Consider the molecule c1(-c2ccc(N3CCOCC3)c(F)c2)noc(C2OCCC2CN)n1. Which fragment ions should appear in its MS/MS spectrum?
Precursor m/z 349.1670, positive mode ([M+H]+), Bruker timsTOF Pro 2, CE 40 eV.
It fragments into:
222.1040 (999, C11H13FN3O+), 128.0712 (183), 180.0822 (161, C10H11FNO+), 178.0774 (116, C9H9FN3+), 109.0451 (115, C7H6F+), 71.0500 (107, C4H7O+), 100.0758 (100, C5H10NO+), 206.0852 (87, C11H11FN2O+), 152.0871 (59, C9H11FN+), 138.0720 (48, C8H9FN+), 117.0575 (39), 135.0487 (38), 148.0435 (37, C8H5FN2+), 137.0636 (36, C8H8FN+), 124.0562 (35, C7H7FN+), 122.0414 (34, C7H5FN+), 150.0721 (34, C9H9FN+), 149.0526 (34, C8H6FN2+), 123.0605 (26), 136.0564 (25, C8H7FN+)
Collision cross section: 193.4
